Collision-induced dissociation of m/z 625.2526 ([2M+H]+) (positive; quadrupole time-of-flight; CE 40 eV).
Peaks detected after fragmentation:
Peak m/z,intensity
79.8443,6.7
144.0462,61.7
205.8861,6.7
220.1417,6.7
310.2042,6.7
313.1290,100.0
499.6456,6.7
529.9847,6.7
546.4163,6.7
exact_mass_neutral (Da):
312.1222
Which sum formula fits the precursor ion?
C32H33N8O6+
For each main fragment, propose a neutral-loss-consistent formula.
313.1290 C16H17N4O3+, 144.0462 C9H6NO+
Formula:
C16H16N4O3
IHD?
11
Assigned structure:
O=C(NC1COCC1Oc1cn[nH]c1)c1cccc2cc[nH]c12
